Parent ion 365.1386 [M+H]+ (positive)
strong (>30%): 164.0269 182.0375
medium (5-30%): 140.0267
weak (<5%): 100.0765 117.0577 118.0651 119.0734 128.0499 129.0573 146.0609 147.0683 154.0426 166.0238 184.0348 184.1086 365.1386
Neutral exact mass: 364.1302
Possible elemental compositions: C20H22F2O2S (+1.3 ppm), C17H21ClN4O3 (+3.0 ppm), C11H19F2N8O2P (-6.4 ppm), C20H19F3O3 (+7.4 ppm), C19H24O5S (-8.6 ppm); 109 CHNOPSFCl formulas within 10 ppm
What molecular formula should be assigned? C17H21ClN4O3
Annotate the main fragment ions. 182.0375 C9H9ClNO+, 164.0269 C9H7ClN+, 140.0267 C7H7ClN+, 128.0499 C9H6N+
Key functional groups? amide; methoxy; aniline nitrogen; benzene ring; pyrrolidine; aryl chloride
Deduced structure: CCNc1ccc(Cl)cc1C(=O)N1CC(OC)CC1c1nc(C)no1
Instrument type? Bruker timsTOF Pro 2
Energy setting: stepped 20/40/60 eV
CCS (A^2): 181.8
